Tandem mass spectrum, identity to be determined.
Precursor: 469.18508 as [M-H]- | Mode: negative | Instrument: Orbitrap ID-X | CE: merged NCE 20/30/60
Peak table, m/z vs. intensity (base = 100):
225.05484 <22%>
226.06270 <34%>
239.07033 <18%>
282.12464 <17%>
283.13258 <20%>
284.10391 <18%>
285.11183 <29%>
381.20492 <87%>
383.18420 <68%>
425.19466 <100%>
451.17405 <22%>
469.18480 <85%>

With [M-H]- as the ion type, we get M = 469.18508 + 1.0073 = 470.1924.
5 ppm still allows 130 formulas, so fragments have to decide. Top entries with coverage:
C19H27FN6O7 -0.4 ppm, 100%
C27H31FO4S -0.7 ppm, 100%
C26H30O8 -3.6 ppm, 100%
Coverage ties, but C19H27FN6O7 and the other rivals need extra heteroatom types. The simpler C26H30O8 is right (-3.6 ppm; RDBE 12).
Main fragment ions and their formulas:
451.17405 C26H27O7-, loss of water (H2O)
425.19466 C25H29O6-, loss of carbon dioxide (CO2)
383.18420 C23H27O5-, loss of C3H2O3
381.20492 C24H29O4-, loss of C2O4
285.11183 C17H17O4-, loss of C9H12O4
284.10391 C17H16O4-, loss of C9H13O4
283.13258 C18H19O3-, loss of C8H10O5
226.06270 C14H10O3-, loss of C12H19O5
225.05484 C14H9O3-, loss of C12H20O5
Possible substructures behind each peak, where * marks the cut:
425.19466 *c1c(O)cc2c(c1CCCCC)Oc1cc(O)cc(CC(=O)CCCCC)c1C(=O)O2
Anyone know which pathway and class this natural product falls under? Polyketides; Aromatic polyketides
The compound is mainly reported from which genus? Hypogymnia
Result: Physodic acid | C26H30O8 | OC(=O)c1c(O)cc2c(c1CCCCC)Oc1cc(O)cc(CC(=O)CCCCC)c1C(=O)O2
Isomers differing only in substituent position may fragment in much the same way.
